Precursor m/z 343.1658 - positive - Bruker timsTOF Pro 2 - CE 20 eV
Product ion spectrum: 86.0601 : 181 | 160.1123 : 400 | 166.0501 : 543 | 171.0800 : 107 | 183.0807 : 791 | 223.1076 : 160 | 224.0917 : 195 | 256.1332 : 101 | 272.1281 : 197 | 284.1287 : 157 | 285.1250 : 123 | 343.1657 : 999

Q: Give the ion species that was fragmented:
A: [M+H]+
Q: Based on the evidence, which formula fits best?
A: C19H22N2O4
Q: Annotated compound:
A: N-{[5-(5-methyl-2-phenylmorpholine-4-carbonyl)furan-2-yl]methyl}acetamide
Q: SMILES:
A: CC(=O)NCc1ccc(C(=O)N2CC(c3ccccc3)OCC2C)o1
